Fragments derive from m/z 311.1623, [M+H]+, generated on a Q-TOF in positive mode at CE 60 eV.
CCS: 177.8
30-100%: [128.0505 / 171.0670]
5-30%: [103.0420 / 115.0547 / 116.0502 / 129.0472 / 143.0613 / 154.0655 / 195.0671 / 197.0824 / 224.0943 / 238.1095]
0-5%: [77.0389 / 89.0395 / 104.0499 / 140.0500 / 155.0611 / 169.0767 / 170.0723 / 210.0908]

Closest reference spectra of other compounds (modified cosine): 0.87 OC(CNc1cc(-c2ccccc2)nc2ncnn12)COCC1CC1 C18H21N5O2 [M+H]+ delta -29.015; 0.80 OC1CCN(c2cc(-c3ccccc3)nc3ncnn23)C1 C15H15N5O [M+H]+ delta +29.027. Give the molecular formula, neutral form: C16H18N6O. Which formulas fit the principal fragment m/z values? 238.1095 C13H12N5+; 224.0943 C12H10N5+; 197.0824 C11H9N4+; 195.0671 C11H7N4+. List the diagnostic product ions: 77.0389 = phenyl. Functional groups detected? alcohol, secondary amine, benzene ring, piperazine, pyrimidine. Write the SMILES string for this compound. OCC1CN(c2cc(-c3ccccc3)nc3ncnn23)CCN1.
